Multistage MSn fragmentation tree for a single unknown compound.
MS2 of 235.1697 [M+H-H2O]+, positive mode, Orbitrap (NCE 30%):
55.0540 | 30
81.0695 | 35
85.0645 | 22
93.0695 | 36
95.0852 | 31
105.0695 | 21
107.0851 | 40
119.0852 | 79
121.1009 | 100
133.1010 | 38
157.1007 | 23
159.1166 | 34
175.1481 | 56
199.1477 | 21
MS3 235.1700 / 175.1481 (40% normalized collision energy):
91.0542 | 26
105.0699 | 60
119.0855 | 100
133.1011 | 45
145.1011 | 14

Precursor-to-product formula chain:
C15H23O2+, minus C2H4O2 gives C13H19+
formula: C15H24O3
smiles: C=C(C=CC(CCC(=O)O)C(C)C)CCC(C)=O
